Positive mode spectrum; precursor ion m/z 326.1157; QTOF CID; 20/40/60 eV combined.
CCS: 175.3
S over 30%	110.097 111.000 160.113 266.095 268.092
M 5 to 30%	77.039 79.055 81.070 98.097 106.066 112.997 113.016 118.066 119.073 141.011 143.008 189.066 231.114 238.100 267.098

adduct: [M+H]+
formula: C16H20ClNO4
smiles: COC(=O)C1(NC(=O)COc2ccc(Cl)cc2)CCCCC1
name: methyl 1-[2-(4-chlorophenoxy)acetamido]cyclohexane-1-carboxylate
